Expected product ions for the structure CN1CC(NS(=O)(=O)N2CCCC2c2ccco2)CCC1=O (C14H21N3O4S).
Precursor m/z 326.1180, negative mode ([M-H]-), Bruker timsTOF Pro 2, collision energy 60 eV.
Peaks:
tall, above 30% of base peak: [125.0726 [C6H9N2O-] / 127.0871 [C6H11N2O-]]
medium, 5-30%: [64.9708 [HO2S-] / 79.0062 [C4HNO-] / 82.0309 [C4H4NO-] / 110.0592 [C6H8NO-] / 138.9973 [C5H3N2OS-] / 157.0086 [C5H5N2O2S-] / 172.0334]
CCS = 174.7
